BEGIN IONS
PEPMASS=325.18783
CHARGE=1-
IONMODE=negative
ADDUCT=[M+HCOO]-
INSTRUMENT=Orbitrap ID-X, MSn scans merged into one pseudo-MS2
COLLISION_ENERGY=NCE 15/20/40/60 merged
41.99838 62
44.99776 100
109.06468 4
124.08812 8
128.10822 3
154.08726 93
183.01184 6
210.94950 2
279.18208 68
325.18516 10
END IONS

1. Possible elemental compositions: C14H24N4O2 (-1.1 ppm), C9H25ClN8 (+2.0 ppm), C13H28O6 (+3.7 ppm)
2. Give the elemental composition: C14H24N4O2
3. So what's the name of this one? 3-(3-ethyl-1-methyl-1H-pyrazol-4-yl)-1-[(1-hydroxycyclohexyl)methyl]urea
4. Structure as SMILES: c1(NC(=O)NCC2(O)CCCCC2)cn(C)nc1CC
